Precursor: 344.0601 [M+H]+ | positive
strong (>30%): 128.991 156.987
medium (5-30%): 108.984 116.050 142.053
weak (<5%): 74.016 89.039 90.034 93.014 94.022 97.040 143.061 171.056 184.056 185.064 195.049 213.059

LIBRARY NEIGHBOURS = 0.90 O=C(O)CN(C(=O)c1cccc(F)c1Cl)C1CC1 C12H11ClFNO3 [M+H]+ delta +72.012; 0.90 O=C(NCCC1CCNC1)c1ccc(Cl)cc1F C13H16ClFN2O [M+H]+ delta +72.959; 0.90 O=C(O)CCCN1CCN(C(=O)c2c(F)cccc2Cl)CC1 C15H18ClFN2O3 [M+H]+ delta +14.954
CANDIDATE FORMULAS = C17H11ClFN3O2 (+1.3 ppm), C18H6FN5O2 (+6.6 ppm), C14H9N5O6 (-7.2 ppm); 100 CHNOPSFCl formulas within 10 ppm
FORMULA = C17H11ClFN3O2
FRAGMENTS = 195.049 C13H6FN+, 185.064 C12H8FN+, 156.987 C7H3ClFO+, 128.991 C6H3ClF+, 108.984 C6H2Cl+
SMILES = O=C(Nc1cccc(Oc2cccnn2)c1)c1cc(Cl)ccc1F
INSTRUMENT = Bruker timsTOF Pro 2
COLLISION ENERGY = 60 eV
CCS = 178.8
